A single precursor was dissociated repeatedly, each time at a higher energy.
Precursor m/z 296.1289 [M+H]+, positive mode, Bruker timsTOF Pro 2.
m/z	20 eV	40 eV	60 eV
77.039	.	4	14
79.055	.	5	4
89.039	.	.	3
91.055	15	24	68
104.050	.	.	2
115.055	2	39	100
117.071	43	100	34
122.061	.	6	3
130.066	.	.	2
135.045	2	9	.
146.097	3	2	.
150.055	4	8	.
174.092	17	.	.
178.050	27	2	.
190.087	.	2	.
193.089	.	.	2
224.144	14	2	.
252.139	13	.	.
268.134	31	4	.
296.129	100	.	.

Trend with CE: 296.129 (C18H18NO3+) dominant early, 115.055 (C9H7+) dominant late.
Which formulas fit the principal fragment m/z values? 268.134 C17H18NO2+; 252.139 C17H18NO+; 224.144 C16H18N+; 178.050 C9H8NO3+; 174.092 C11H12NO+; 117.071 C9H9+; 115.055 C9H7+; 91.055 C7H7+
Molecular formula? C18H17NO3
Enter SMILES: Cc1cc(NC(=O)C2(c3ccccc3)CC2)ccc1C(=O)O
